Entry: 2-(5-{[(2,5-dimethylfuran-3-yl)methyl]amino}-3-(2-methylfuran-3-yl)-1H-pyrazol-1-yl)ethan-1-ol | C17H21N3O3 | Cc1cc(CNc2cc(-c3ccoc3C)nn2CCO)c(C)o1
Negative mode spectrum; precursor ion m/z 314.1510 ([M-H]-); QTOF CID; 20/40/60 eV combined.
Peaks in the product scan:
-----
- 188.0826 -> 100 "C10H10N3O-"
- 206.0929 -> 42 "C10H12N3O2-"
- 176.0832 -> 36 "C9H10N3O-"
- 206.0975 -> 6
- 161.0707 -> 6 "C9H9N2O-"
- 314.1508 -> 5 "C17H20N3O3-"
- 134.0714 -> 5 "C7H8N3-"
- 135.0758 -> 3
- 134.0764 -> 2
-----
